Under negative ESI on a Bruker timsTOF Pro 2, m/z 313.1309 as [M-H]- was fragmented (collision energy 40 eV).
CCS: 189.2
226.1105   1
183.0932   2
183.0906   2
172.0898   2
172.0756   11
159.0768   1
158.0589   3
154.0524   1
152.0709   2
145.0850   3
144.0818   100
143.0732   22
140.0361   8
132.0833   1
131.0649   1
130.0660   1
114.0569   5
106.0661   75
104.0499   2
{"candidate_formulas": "C16H18N4O3 (+0.9 ppm), C11H18F4N4O2 (+5.1 ppm), C10H20F2N4O5 (-6.4 ppm); 40 CHNOPSFCl formulas within 10 ppm", "formula": "C16H18N4O3", "fragments": "140.0361 C6H6NO3-; 114.0569 C5H8NO2-", "rdbe": "10", "smiles": "Cc1ccc(-n2nnc(C(=O)NC(C(=O)O)C3CC3)c2C)cc1"}
